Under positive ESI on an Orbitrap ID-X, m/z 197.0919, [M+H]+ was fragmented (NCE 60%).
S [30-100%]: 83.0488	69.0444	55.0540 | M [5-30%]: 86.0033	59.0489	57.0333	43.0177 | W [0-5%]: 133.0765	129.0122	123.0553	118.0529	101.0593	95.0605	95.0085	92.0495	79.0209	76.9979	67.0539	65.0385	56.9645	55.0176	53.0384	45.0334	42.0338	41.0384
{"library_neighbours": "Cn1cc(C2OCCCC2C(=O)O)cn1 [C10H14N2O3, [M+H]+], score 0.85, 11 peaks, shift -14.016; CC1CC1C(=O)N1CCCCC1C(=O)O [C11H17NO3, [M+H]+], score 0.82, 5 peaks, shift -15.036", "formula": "C9H12N2O3", "groups": "carboxylic acid; imidazole", "smiles": "O=C(O)C1CCC(Cn2ccnc2)O1"}
